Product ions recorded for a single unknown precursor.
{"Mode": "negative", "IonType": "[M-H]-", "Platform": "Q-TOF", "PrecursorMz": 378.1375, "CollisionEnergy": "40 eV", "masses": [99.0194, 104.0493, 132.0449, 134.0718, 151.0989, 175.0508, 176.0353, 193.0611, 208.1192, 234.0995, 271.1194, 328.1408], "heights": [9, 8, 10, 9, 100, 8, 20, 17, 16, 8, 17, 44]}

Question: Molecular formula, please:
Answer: C17H19F2N5O3
Question: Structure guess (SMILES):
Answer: O=C(NCC(=O)N1CCCCC1c1nc[nH]n1)c1ccccc1OC(F)F
Question: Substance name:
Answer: 2-(difluoromethoxy)-N-{2-oxo-2-[2-(1H-1,2,4-triazol-3-yl)piperidin-1-yl]ethyl}benzamide
